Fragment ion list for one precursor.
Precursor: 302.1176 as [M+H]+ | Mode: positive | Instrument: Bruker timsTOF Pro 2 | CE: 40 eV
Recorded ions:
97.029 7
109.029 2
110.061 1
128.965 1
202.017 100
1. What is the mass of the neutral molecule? 301.1096
2. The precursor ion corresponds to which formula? C12H20N3O4S+
3. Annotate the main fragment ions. 202.017 C7H8NO4S+
4. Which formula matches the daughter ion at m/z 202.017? C7H8NO4S+
5. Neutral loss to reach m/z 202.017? C5H12N2
6. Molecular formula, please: C12H19N3O4S
7. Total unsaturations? 5
8. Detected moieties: amide, secondary amine, sulfonamide, pyrrolidine, furan
9. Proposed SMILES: CNS(=O)(=O)c1cc(C(=O)N(C)C2CCNC2)c(C)o1
